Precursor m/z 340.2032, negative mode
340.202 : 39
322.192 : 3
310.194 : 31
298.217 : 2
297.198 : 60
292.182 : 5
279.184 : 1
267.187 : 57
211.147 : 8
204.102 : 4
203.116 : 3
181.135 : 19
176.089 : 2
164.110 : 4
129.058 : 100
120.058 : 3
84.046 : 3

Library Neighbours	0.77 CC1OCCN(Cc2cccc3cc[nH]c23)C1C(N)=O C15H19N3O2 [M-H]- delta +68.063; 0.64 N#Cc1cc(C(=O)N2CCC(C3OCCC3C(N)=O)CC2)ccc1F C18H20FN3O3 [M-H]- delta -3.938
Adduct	[M-H]-
Neutral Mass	341.2103
Formula	C20H27N3O2
Groups	amide; tertiary amine; benzene ring; indole; piperidine
Smiles	NC(=O)C1CCOC1CC1CCN(Cc2cccc3[nH]ccc23)CC1
Instrument	Bruker timsTOF Pro 2
Collision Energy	40 eV
Ccs	176.7
